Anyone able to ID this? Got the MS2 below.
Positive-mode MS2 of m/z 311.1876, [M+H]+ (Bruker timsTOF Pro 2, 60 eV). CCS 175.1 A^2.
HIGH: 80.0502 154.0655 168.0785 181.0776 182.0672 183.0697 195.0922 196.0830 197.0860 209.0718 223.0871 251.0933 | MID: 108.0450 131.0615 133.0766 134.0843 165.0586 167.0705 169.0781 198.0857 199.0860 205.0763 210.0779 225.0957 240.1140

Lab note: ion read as [M+H]+, so M = 311.1876 - 1.0073 = 310.1803 Da.
22 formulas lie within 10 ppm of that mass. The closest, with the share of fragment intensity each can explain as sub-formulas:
C18H22N4O +3.1 ppm, 70%
C8H20F2N10O +4.4 ppm, 44%
C10H26N6O3S +5.2 ppm, 47%
C11H19FN10 +8.1 ppm, 44%
Top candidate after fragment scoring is C18H22N4O at +3.1 ppm with RDBE 10.
How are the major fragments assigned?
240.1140 C14H14N3O+, loss of C4H9N
223.0871 C14H11N2O+, loss of C4H12N2
210.0779 C13H10N2O+, loss of C5H13N2
209.0718 C13H9N2O+, loss of C5H14N2
169.0781 C11H9N2+, loss of C7H14N2O
134.0843 C8H10N2+, loss of C10H13N2O
133.0766 C8H9N2+, loss of C10H14N2O
131.0615 C8H7N2+, loss of C10H16N2O
Candidate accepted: CCc1nc(C)ncc1C(=O)N1CCN(CC)c2ccccc21, C18H22N4O.
